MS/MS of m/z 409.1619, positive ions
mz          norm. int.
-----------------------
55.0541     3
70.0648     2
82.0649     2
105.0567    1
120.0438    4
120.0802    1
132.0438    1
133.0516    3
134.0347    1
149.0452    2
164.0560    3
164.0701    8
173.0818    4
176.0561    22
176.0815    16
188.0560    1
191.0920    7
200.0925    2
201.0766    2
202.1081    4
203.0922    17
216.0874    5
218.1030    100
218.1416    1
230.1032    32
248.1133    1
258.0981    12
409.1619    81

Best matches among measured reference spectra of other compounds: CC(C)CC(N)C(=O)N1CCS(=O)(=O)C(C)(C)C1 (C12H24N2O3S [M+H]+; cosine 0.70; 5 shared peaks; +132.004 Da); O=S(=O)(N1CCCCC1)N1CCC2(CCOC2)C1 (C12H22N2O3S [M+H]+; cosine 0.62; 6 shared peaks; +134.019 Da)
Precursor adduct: [M+H]+
Formulas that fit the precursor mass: C20H20N6O4 (0.0 ppm), C15H31F2O6PS (-0.2 ppm), C11H22FN10O4P (-0.2 ppm), C13H25FN8O2S2 (+5.0 ppm); 84 CHNOPSFCl formulas within 5 ppm
Write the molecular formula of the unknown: C20H20N6O4
Can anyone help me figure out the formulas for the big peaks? 258.0981 C12H12N5O2+; 230.1032 C11H12N5O+; 218.1030 C10H12N5O+; 176.0561 C7H6N5O+; 164.0701 C9H10NO2+
Ontology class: Benzenoids > Benzene and substituted derivatives > Benzoic acids and derivatives
Top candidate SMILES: C(=O)(OC)c1ccc(NC(=O)Cn2cnc3nc(N4CCCC4)ncc3c2=O)cc1
Which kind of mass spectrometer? Orbitrap ID-X, MSn scans merged into one pseudo-MS2
Which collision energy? NCE 15/20/40/60 merged
